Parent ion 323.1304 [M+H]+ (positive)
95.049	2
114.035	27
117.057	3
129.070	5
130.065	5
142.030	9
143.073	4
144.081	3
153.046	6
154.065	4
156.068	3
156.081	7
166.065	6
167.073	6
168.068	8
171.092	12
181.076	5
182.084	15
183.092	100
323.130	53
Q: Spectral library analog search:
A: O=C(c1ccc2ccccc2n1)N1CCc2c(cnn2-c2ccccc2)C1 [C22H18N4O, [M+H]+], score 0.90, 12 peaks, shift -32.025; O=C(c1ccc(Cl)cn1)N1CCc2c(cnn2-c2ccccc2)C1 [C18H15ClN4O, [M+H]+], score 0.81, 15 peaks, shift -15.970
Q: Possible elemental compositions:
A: C18H15FN4O (+0.4 ppm), C10H17ClF2N8 (-0.5 ppm), C7H18ClF3N8O (-4.0 ppm), C13H15F5N4 (+4.5 ppm), C16H20FN2O2P (-4.7 ppm); 25 CHNOPSFCl formulas within 5 ppm
Q: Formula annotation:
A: C18H15FN4O
Q: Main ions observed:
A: 183.092 C12H11N2+; 182.084 C12H10N2+; 181.076 C12H9N2+; 171.092 C11H11N2+; 168.068 C11H8N2+; 166.065 C12H8N+; 156.081 C11H10N+; 153.046 C7H6FN2O+
Q: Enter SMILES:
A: Fc1ccc(C(=O)N2CCc3c(cnn3-c3ccccc3)C2)nc1
Q: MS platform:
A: Orbitrap ID-X
Q: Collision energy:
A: NCE 20/30/60 merged
